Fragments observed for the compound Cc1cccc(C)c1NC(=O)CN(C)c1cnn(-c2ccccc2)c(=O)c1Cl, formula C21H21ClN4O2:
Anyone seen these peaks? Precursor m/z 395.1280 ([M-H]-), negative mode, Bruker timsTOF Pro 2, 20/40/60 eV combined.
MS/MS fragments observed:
# 5-30%
120.0817 [C8H10N-],184.0643,222.1043,274.0399 [C13H9ClN3O2-],276.0912
# above 30% of base peak
191.1195 [C11H15N2O-],199.0882 [C12H11N2O-],240.1145
